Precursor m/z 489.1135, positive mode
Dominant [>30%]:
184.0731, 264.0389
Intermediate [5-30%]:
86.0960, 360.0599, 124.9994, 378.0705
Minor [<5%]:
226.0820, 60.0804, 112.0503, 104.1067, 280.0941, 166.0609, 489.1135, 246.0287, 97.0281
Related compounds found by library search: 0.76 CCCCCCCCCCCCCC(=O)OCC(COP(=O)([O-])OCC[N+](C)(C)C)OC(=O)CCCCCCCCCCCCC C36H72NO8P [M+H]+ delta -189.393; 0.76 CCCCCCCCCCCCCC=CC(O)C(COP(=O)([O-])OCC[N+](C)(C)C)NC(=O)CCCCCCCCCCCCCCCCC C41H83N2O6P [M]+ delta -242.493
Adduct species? [M]+
Neutral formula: C14H27N4O11P2+
Key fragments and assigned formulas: 264.0389 C5H16NO7P2+, 226.0820 C9H12N3O4+, 184.0731 C5H15NO4P+, 124.9994 C2H6O4P+, 112.0503 C4H6N3O+, 86.0960 C5H12N+, 60.0804 C3H10N+
Class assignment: Pyrimidine nucleotides / Pyrimidine ribonucleotides
Tentative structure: C[N+](C)(C)CCOP(=O)(O)OP(=O)(O)OCC1OC(n2ccc(N)nc2=O)C(O)C1O
Chemical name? CDP-choline
Literature-reported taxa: Homo sapiens, Caenorhabditis elegans
Which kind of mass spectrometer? Orbitrap ID-X
Collision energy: stepped or merged NCE 20/30/60
